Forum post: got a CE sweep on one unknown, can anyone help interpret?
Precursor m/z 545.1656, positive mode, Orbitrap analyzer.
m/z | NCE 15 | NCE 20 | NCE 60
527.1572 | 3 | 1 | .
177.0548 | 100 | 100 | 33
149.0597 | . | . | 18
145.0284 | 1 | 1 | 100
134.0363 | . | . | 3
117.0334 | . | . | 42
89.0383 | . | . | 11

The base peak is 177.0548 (C10H9O3+) when the collision energy is low and 145.0284 (C9H5O2+) when it is high.
{"adduct": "[M+H]+", "formula": "C27H28O12", "np_class": "Shikimates and Phenylpropanoids > Phenylpropanoids (C6-C3) > Cinnamic acids and derivatives", "name": "4,5-Diferuloylquinic acid", "smiles": "COc1cc(C=CC(=O)OC2CC(O)(C(=O)O)CC(O)C2OC(=O)C=Cc2ccc(O)c(OC)c2)ccc1O"}
